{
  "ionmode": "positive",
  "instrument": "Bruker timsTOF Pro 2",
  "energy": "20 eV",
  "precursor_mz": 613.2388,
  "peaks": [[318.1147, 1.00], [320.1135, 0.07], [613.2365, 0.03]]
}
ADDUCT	[2M+Na]+
FORMULA	C15H21NO3S
